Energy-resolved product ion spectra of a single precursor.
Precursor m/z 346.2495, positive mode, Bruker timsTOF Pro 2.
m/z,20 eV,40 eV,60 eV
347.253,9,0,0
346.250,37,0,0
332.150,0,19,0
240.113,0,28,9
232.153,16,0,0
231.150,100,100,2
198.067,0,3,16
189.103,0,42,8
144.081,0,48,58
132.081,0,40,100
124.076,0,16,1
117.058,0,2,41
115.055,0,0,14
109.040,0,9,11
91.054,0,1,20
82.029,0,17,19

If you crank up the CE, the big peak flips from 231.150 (C14H19N2O+) to 132.081 (C9H10N+).
adduct	[M+H]+
fragments	231.150 C14H19N2O+; 189.103 C11H13N2O+; 144.081 C10H10N+; 132.081 C9H10N+; 124.076 C7H10NO+; 117.058 C8H7N+; 115.055 C9H7+; 91.054 C7H7+
formula	C20H31N3O2
smiles	CC(C)N1CCC(Nc2ccccc2CN2CCC(CO)CC2)C1=O
